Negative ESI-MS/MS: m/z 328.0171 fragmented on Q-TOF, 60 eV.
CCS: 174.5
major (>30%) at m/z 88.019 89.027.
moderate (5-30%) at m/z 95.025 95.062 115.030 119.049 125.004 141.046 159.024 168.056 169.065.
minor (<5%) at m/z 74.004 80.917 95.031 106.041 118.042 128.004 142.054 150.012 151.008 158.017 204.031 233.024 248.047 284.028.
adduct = [M-H]-
formula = C12H12ClN3O4S
name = 2-chloro-4-(1,2-dimethyl-1H-imidazole-4-sulfonamido)benzoic acid
smiles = C(=O)(O)c1ccc(NS(=O)(=O)c2cn(C)c(C)n2)cc1Cl
